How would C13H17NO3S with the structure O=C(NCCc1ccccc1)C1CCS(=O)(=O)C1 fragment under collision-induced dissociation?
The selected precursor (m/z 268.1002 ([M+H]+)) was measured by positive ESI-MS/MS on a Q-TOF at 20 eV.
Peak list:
268.1006 716 C13H18NO3S+
147.0123 319 C5H7O3S+
129.0018 104 C5H5O2S+
122.0972 300 C8H12N+
105.0706 999 C8H9+
